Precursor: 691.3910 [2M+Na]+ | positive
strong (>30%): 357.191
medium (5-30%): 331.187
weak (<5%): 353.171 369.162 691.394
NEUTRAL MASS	334.2005
FORMULA	C17H26N4O3
FRAGMENTS	357.191 C17H26N4NaO3+
INSTRUMENT	Bruker timsTOF Pro 2
COLLISION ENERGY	20 eV
CCS	255.4
